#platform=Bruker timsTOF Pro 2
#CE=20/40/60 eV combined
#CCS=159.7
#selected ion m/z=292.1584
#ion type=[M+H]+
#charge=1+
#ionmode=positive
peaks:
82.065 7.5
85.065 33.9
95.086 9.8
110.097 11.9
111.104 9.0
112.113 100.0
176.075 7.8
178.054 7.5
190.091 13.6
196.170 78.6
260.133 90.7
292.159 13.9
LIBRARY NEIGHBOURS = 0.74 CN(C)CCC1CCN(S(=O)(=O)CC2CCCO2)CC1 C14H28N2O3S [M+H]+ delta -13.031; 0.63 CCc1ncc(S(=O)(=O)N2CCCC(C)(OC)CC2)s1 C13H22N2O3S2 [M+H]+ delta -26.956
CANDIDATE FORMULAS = C12H23FN3O2P (-0.2 ppm), C13H25NO4S (+2.4 ppm), C6H20ClF2N9 (+4.5 ppm), C14H26FNS2 (+7.1 ppm); 15 CHNOPSFCl formulas within 10 ppm
FORMULA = C13H25NO4S
SMILES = COCC1CCCN(S(=O)(=O)CC2CCCO2)CC1
